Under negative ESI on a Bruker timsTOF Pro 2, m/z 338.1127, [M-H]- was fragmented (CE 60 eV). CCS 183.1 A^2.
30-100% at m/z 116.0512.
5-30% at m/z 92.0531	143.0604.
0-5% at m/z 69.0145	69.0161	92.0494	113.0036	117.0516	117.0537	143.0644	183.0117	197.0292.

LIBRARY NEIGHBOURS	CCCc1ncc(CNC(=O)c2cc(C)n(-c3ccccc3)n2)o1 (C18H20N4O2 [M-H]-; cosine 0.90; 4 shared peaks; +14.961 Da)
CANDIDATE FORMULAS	C16H16F3N3O2 (+1.5 ppm), C18H23ClFNS (-7.1 ppm), C11H23ClN5O3P (-8.0 ppm), C22H14FN3 (+8.3 ppm), C12H12F3N9 (+9.4 ppm); 64 CHNOPSFCl formulas within 10 ppm
FORMULA	C16H16F3N3O2
PRECURSOR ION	C16H15F3N3O2-
FRAGMENTS	143.0604 C9H7N2-
RDBE	9
SMILES	c1cccc(-n2ccc(CN3CC(C(=O)O)C(C(F)(F)F)C3)n2)c1
